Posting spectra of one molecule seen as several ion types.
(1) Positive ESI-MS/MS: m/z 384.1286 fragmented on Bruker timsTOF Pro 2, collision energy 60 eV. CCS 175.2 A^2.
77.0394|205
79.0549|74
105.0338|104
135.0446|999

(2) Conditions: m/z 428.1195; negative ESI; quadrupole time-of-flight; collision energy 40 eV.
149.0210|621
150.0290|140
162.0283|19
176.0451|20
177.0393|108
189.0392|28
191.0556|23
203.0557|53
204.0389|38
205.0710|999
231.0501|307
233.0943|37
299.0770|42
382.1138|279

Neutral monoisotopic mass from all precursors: 383.1213 from 384.1286 as [M+H]+, 383.1213 from 428.1195 as [M+HCOO]-.
- Which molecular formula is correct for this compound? C16H16F3N5O3
- Fragment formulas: from the [M+H]+ precursor, 135.0446 C8H7O2+, 105.0338 C7H5O+
- Best-matching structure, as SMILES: O=C(CN1CCn2c(nnc2C(F)(F)F)C1)NCc1ccc2c(c1)OCO2
